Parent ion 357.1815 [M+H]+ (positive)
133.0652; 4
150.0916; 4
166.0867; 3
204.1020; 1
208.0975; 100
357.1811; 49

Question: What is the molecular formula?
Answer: C20H24N2O4
Question: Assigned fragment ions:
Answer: 208.0975 C11H14NO3+, 150.0916 C9H12NO+, 133.0652 C9H9O+
Question: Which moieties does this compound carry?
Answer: amide, imide, benzene ring
Question: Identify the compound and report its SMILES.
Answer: O=C(CCN1C(=O)C2CCCCC2C1=O)NC1COc2ccccc2C1
Question: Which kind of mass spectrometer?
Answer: Bruker timsTOF Pro 2
Question: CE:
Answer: 20 eV
Question: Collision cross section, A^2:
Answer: 191.6
